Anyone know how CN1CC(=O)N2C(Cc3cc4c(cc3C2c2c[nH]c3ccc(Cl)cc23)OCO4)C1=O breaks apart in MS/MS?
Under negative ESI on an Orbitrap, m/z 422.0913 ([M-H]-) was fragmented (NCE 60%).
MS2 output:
major at m/z 150.011 [C8H5ClN-], 266.037.
moderate at m/z 238.042 [C15H9ClN-], 265.029, 268.052, 278.037, 294.032.
minor at m/z 41.998 [CNO-], 226.042 [C14H9ClN-], 230.061 [C16H8NO-], 231.069 [C13H12ClN2-], 237.034, 250.042, 252.021 [C15H7ClNO-], 254.037, 259.063 [C14H12ClN2O-], 267.044, 276.021 [C17H7ClNO-], 296.047.
